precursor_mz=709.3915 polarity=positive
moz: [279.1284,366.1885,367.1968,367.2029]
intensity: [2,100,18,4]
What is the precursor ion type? [2M+Na]+. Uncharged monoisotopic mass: 343.2008. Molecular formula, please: C18H25N5O2. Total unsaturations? 9. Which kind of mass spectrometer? Bruker timsTOF Pro 2. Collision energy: 40 eV. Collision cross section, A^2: 276.0.
